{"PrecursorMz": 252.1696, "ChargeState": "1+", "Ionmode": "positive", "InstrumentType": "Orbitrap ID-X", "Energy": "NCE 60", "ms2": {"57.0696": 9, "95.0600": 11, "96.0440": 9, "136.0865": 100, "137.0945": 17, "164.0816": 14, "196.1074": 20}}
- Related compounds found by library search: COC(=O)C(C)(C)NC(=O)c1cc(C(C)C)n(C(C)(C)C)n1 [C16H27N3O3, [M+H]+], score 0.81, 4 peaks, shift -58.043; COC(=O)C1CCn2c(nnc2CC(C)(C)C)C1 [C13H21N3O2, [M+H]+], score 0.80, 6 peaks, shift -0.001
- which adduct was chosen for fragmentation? [M+H]+
- Determine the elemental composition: C13H21N3O2
- Peak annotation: 196.1074 C9H14N3O2+; 164.0816 C8H10N3O+; 137.0945 C7H11N3+; 136.0865 C7H10N3+; 57.0696 C4H9+
- Which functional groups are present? ester, methoxy
- Compound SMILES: COC(=O)C1CCc2nnc(CC(C)(C)C)n2C1
